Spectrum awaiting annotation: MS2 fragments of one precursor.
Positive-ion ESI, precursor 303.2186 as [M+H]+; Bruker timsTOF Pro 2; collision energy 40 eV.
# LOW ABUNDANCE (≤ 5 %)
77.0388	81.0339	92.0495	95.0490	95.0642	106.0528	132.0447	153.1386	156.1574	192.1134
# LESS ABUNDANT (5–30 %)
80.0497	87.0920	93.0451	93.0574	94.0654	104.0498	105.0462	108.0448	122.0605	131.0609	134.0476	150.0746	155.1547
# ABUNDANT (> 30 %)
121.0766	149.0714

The [M+H]+ assignment implies a neutral mass of 303.2186 - 1.0073 = 302.2113 Da.
The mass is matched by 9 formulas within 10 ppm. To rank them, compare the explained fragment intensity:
C17H26N4O +2.2 ppm, 94%
C10H23FN10 +7.3 ppm, 58%
C14H27FN4O2 -1.6 ppm, 30%
C15H31N2O2P -3.3 ppm, 30%
Best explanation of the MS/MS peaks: C17H26N4O (+2.2 ppm, RDBE 7).
Explaining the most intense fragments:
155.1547 C9H19N2+, loss of C8H8N2O
149.0714 C8H9N2O+, loss of C9H18N2
121.0766 C7H9N2+, loss of C10H18N2O
94.0654 C6H8N+, loss of C11H19N3O
87.0920 C4H11N2+, loss of C13H16N2O
Q: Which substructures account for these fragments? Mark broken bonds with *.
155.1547 *N1CCN(C2CCCC2)CC1
149.0714 *C(=O)C1CC1c1cnn(C)c1
121.0766 *C1CC1c1cnn(C)c1
87.0920 *N1CCN(*)CC1
All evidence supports C17H26N4O with the connectivity Cn1cc(C2CC2C(=O)N2CCN(C3CCCC3)CC2)cn1.
